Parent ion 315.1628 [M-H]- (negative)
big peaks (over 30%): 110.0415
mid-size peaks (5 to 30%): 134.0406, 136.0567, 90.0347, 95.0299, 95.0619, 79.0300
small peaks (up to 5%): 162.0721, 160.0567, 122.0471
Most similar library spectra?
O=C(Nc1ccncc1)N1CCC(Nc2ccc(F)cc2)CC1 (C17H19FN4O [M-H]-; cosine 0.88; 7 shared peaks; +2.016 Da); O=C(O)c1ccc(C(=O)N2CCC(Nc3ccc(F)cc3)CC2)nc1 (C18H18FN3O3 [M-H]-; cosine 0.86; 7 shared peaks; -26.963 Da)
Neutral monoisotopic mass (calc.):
316.1699
Determine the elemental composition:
C17H21FN4O
Write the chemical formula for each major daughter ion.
136.0567 C8H7FN-, 134.0406 C8H5FN-, 110.0415 C6H5FN-
Canonical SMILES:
Cc1[nH]nc(C(=O)N2CCC(Nc3ccc(F)cc3)CC2)c1C
Which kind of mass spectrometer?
Bruker timsTOF Pro 2
Which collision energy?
60 eV
Collision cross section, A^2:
179.7
